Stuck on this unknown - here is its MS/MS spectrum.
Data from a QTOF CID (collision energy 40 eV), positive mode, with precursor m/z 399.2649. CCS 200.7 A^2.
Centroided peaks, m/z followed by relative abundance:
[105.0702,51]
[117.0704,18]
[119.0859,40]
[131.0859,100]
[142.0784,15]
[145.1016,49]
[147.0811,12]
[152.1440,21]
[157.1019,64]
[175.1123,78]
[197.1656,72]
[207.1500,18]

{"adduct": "[M+H]+", "formula": "C24H34N2O3", "smiles": "C1(N2CCCC(NC(=O)C3(c4ccccc4C)CCOCC3)C2=O)CCCCC1"}
